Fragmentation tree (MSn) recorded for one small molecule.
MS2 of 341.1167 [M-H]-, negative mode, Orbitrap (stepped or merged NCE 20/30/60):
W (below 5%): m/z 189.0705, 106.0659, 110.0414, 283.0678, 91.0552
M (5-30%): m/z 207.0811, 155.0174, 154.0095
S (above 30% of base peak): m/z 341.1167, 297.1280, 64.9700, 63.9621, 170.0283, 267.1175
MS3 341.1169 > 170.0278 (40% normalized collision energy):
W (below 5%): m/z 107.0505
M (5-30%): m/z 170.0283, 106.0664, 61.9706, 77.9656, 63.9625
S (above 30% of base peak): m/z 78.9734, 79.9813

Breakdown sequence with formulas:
C15H21N2O5S- -(C8H13NO3)-> C7H8NO2S-
- Neutral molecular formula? C15H22N2O5S
- What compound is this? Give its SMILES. Cc1cc(C(=O)O)ccc1S(=O)(=O)NCCN1CCCOCC1
